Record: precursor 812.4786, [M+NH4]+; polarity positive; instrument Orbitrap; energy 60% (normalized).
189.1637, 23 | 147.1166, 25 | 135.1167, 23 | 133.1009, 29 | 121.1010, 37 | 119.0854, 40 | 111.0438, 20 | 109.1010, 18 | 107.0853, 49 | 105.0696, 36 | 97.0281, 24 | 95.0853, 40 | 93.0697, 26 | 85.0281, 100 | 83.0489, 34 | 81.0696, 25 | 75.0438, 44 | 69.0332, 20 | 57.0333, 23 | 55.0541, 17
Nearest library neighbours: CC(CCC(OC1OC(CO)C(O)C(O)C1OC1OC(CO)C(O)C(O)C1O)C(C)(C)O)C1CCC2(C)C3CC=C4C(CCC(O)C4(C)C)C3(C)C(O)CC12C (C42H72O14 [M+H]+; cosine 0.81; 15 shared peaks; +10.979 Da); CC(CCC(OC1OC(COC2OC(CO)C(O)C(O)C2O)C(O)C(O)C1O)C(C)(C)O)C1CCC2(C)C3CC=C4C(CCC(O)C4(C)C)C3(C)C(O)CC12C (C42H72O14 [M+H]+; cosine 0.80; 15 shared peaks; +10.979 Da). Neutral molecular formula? C42H66O14. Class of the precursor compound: Terpene glycosides. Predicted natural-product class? Terpenoids / Triterpenoids / Ursane and Taraxastane triterpenoids. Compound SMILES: CC1CCC2(C(=O)O)CCC3(C(=O)O)C(=CCC4C5(C)CCC(OC6OC(C)C(O)C(OC7OC(CO)C(O)C(O)C7O)C6O)C(C)(C)C5CCC43C)C2C1C. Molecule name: Quinovic acid glycoside 2.
